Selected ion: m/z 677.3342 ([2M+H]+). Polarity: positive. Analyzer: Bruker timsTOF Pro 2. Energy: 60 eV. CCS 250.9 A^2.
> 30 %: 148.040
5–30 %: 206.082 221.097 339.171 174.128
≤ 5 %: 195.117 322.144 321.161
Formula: C20H22N2O3
Fragments: 339.171 C20H23N2O3+; 221.097 C16H13O+; 206.082 C11H12NO3+; 174.128 C12H16N+; 148.040 C8H6NO2+
Smiles: Cc1ccccc1C1CN(C(=O)c2ccc(C(N)=O)cc2)C(C)CO1
